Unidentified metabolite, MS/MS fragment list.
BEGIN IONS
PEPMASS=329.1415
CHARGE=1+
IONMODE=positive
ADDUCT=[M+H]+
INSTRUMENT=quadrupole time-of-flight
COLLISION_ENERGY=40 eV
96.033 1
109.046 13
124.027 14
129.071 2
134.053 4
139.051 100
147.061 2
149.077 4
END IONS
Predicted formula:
C17H17FN4O2
Structure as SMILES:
COc1cc(-c2nc(C3(c4cc(F)ccc4C)CC3)no2)nn1C
